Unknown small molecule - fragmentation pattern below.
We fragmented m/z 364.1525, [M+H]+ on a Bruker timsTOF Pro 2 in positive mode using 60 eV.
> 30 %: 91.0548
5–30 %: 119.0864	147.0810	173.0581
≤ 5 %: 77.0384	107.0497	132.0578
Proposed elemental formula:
C20H20F3NO2
Which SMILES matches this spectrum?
CC1COc2ccccc2C1NC(=O)Cc1cccc(CC(F)(F)F)c1
